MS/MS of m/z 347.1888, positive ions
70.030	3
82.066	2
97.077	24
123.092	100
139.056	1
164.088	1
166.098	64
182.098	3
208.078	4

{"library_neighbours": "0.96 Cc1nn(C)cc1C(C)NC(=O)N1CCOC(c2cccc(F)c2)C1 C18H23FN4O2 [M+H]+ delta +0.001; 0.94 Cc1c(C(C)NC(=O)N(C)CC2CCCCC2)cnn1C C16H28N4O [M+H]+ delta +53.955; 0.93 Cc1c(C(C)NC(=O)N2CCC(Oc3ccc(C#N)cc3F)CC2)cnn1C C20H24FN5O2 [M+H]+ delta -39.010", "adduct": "[M+H]+", "formula": "C18H23FN4O2", "fragments": "208.078 C11H11FNO2+; 182.098 C10H13FNO+; 97.077 C5H9N2+", "smiles": "Cc1nn(C)cc1C(C)NC(=O)N1CCOC(c2ccccc2F)C1", "instrument": "Bruker timsTOF Pro 2", "collision_energy": "40 eV", "ccs": "188.0"}
